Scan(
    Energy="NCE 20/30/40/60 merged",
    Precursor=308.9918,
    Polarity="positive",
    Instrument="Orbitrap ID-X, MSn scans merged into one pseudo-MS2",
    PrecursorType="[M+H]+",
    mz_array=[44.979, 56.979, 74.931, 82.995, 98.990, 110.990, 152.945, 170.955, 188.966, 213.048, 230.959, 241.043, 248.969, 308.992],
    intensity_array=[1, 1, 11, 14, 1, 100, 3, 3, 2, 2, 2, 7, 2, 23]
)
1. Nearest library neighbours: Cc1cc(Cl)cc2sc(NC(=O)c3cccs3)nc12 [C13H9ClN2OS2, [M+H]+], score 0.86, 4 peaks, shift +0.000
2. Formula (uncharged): C13H9ClN2OS2
3. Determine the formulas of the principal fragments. 110.990 C5H3OS+; 82.995 C4H3S+
4. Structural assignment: Cc1cc2sc(NC(=O)c3cccs3)nc2cc1Cl
